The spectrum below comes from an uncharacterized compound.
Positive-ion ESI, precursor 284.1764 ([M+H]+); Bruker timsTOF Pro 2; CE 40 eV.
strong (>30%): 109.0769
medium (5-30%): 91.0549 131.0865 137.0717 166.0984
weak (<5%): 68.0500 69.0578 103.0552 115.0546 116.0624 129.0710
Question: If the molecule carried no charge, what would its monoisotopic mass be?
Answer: 283.1685
Question: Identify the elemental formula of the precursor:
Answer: C17H22N3O+
Question: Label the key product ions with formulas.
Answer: 166.0984 C8H12N3O+, 137.0717 C7H9N2O+, 131.0865 C10H11+, 109.0769 C6H9N2+, 91.0549 C7H7+
Question: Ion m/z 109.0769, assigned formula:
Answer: C6H9N2+
Question: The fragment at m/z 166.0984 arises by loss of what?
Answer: C9H10
Question: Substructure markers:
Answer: 91.0549 = benzyl/tropylium
Question: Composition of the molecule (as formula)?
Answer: C17H21N3O
Question: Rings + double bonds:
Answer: 9
Question: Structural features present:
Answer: amide; benzene ring; pyrazole
Question: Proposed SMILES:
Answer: Cc1n[nH]c(C)c1CC(=O)N1CCC1Cc1ccccc1
Question: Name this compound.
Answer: 1-(2-benzylazetidin-1-yl)-2-(3,5-dimethyl-1H-pyrazol-4-yl)ethan-1-one
